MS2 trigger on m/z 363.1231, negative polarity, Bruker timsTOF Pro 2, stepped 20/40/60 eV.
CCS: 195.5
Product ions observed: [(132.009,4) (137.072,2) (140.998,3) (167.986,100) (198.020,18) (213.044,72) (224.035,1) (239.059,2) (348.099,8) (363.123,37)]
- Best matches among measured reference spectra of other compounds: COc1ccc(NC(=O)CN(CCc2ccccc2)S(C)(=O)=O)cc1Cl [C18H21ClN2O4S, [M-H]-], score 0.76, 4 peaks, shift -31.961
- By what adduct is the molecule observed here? [M-H]-
- Elemental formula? C17H21ClN4O3
- Annotate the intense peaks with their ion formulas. 348.099 C16H17ClN4O3-; 213.044 C9H10ClN2O2-; 167.986 C7H3ClNO2-
- Identify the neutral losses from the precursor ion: CH3 (a methyl radical) to 348.099
- What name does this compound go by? N-(3-chloro-4-methoxyphenyl)-2-[3-(3-methyl-1,2,4-oxadiazol-5-yl)piperidin-1-yl]acetamide
- What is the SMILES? COc1ccc(NC(=O)CN2CCCC(c3nc(C)no3)C2)cc1Cl
